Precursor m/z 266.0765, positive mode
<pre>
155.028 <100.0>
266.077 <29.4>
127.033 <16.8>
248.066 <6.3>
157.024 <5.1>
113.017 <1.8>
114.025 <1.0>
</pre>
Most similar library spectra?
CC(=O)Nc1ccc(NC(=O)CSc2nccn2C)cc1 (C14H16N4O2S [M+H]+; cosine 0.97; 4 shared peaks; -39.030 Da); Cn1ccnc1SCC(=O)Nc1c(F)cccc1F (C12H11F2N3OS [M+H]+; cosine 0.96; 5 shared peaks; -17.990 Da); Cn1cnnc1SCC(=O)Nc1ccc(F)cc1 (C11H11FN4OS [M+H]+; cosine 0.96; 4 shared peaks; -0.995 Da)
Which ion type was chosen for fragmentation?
[M+H]+
Empirical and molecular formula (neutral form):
C12H12FN3OS
Formula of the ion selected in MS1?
C12H13FN3OS+
Structure, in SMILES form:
n1(C)ccnc1SCC(=O)Nc1cccc(F)c1
Instrument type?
Bruker timsTOF Pro 2
CE:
20 eV
Collision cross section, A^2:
159.0
